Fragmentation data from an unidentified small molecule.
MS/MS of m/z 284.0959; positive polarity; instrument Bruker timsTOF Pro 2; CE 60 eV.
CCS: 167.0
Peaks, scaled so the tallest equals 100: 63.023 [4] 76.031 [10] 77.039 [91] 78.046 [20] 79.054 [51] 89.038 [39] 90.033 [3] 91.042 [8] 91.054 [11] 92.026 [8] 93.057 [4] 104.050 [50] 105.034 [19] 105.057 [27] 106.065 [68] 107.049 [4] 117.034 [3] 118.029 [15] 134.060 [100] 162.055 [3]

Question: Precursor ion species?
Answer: [M+H-CH3OH]+
Question: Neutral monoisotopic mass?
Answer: 315.1140
Question: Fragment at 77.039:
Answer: C6H5+
Question: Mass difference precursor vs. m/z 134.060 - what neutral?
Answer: C5H10O3S
Question: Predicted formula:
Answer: C14H21NO5S
Question: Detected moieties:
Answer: ester, methoxy, sulfonamide, benzene ring
Question: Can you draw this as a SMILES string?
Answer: O(C)C(=O)c1cc(CNS(=O)(=O)CCCC)ccc1OC
